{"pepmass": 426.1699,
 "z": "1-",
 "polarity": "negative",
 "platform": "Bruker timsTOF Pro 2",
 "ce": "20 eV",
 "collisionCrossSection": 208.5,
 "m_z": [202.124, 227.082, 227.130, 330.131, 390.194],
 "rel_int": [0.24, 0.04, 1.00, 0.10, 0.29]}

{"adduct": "[M+Cl]-", "candidate_formulas": "C22H25N5O2 (-0.8 ppm), C17H26ClN9 (+1.4 ppm), C19H31F2NO3S (+3.1 ppm); 64 CHNOPSFCl formulas within 10 ppm", "formula": "C22H25N5O2", "fragments": "390.194 C22H24N5O2-, 227.130 C13H15N4-, 202.124 C13H16NO-", "smiles": "COc1ccccc1CNC(=O)N1CCCC(c2n[nH]c(-c3ccccc3)n2)C1", "name": "N-[(2-methoxyphenyl)methyl]-3-(5-phenyl-1H-1,2,4-triazol-3-yl)piperidine-1-carboxamide"}
